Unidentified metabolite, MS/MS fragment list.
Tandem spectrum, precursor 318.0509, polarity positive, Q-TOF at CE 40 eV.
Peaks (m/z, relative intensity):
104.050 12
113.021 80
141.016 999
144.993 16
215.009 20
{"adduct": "[M+H]+", "formula": "C15H9F2N3OS", "name": "2,4-difluoro-N-(3-phenyl-1,2,4-thiadiazol-5-yl)benzamide", "smiles": "O=C(Nc1nc(-c2ccccc2)ns1)c1ccc(F)cc1F"}
